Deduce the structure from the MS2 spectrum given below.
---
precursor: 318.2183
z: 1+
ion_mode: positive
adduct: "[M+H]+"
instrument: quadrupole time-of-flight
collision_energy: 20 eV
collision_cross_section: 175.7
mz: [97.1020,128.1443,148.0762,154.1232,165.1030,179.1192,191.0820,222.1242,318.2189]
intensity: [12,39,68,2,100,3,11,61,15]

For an [M+H]+ ion, the uncharged species has mass 318.2183 - 1.0073 = 317.2110 Da.
Mass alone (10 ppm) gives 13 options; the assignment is C18H27N3O2, error +2.2 ppm, RDBE 7.
Main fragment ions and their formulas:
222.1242 C11H16N3O2+, loss of C7H12
191.0820 C10H11N2O2+, loss of C8H17N
165.1030 C9H13N2O+, loss of C9H15NO
148.0762 C9H10NO+, loss of C9H18N2O
128.1443 C8H18N+, loss of C10H10N2O2
97.1020 C7H13+, loss of C11H15N3O2
Matched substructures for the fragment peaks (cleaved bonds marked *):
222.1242 *N(C)C(=O)NCc1cccc(NC(C)=O)c1
191.0820 *C(=O)NCc1cccc(NC(C)=O)c1
165.1030 *NCc1cccc(NC(C)=O)c1
148.0762 *Cc1cccc(NC(C)=O)c1
Formula C18H27N3O2 - structure CC(=O)Nc1cccc(CNC(=O)N(C)C2CCCCCC2)c1.
